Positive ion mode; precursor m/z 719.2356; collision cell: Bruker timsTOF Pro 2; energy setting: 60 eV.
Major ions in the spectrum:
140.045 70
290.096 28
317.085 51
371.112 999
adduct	[2M+Na]+
formula	C19H16N4O3
smiles	c1cccc2c1CC(C(=O)Nc1cc(C)nn1-c1ccccn1)OC2=O
name	N-[3-methyl-1-(pyridin-2-yl)-1H-pyrazol-5-yl]-1-oxo-3,4-dihydro-1H-2-benzopyran-3-carboxamide
